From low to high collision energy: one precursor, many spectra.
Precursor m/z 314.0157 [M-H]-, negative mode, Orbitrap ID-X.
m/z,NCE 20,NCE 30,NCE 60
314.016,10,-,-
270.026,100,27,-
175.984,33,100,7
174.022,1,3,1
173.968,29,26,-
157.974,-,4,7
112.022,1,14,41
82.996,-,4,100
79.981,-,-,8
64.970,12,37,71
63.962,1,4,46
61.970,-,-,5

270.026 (C11H12NO3S2-) is most intense at low collision energy but is overtaken by 82.996 (C4H3S-) at high collision energy.
fragments: 270.026 C11H12NO3S2-; 175.984 C5H6NO2S2-; 173.968 C5H4NO2S2-; 112.022 C5H6NS-; 82.996 C4H3S-; 64.970 HO2S-; 63.962 O2S-
formula: C12H13NO5S2
smiles: Cc1oc(C)c(S(=O)(=O)NCc2ccsc2)c1C(=O)O
